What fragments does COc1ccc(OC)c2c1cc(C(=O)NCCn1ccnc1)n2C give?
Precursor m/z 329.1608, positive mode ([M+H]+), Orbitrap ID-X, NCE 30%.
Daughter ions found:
strong, >30%: m/z 261.123 [C14H17N2O3+]
medium, 5-30%: m/z 231.076 [C12H11N2O3+] / 246.100 [C13H14N2O3+]
weak, <5%: m/z 218.081 [C12H12NO3+] / 219.076 [C11H11N2O3+]
